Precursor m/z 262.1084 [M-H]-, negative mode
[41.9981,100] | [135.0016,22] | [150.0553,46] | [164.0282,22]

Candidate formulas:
C14H17NO4 (-0.3 ppm), C12H19F2NOS (+0.5 ppm), C8H18N5O3P (+3.6 ppm), C9H17F4NO3 (+4.6 ppm), C15H18FNS (+4.9 ppm); 9 CHNOPSFCl formulas within 5 ppm
Give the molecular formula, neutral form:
C14H17NO4
The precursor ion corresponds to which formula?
C14H16NO4-
Major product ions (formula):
41.9981 CNO-
Which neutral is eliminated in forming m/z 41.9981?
C13H16O3
Which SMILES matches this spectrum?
O=C(NCC1(C(=O)O)CCC1)c1ccc(CO)cc1
Instrument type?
Orbitrap ID-X
Which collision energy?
45% (normalized)
